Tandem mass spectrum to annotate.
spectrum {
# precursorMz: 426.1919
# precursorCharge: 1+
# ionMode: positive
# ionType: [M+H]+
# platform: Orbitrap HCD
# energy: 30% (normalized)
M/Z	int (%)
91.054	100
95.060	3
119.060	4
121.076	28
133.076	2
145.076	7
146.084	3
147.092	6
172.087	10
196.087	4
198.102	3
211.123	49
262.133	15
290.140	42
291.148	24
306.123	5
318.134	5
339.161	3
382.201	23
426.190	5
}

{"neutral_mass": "425.1852", "formula": "C25H23N5O2", "rdbe": "17", "groups": "ester, benzene ring, pyridine, piperazine", "name": "BENZYL 3-[4-(PYRIDIN-2-YL)PIPERAZIN-1-YL]QUINOXALINE-2-CARBOXYLATE", "smiles": "O=C(OCc1ccccc1)c1nc2ccccc2nc1N1CCN(c2ccccn2)CC1"}
